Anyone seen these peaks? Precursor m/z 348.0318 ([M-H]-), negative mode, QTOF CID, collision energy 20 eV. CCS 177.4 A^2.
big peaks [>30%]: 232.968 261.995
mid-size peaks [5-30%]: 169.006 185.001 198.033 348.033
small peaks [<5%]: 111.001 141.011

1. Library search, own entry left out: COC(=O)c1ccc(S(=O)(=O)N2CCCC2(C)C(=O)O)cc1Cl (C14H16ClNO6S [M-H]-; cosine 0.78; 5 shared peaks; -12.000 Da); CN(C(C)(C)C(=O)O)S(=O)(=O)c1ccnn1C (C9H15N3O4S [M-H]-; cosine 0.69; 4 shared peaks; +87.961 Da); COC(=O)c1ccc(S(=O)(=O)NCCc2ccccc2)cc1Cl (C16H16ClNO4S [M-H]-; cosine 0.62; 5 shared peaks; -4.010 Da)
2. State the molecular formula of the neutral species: C13H16ClNO6S
3. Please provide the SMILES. CCC(C(=O)O)N(C)S(=O)(=O)c1ccc(C(=O)OC)c(Cl)c1
